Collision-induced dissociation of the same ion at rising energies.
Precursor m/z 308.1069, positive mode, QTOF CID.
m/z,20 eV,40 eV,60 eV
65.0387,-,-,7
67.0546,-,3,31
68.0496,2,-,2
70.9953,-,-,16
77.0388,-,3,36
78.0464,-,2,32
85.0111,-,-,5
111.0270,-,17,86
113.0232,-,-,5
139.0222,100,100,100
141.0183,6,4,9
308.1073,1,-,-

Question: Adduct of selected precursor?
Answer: [M+H]+
Question: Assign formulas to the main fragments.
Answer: 139.0222 C7H7OS+, 111.0270 C6H7S+
Question: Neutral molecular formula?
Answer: C14H17N3O3S
Question: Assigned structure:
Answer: Cc1noc(C2CC(O)CN2C(=O)c2cc(C)sc2C)n1
Question: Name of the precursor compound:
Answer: (3S,5R)-1-(2,5-dimethylthiophene-3-carbonyl)-5-(3-methyl-1,2,4-oxadiazol-5-yl)pyrrolidin-3-ol
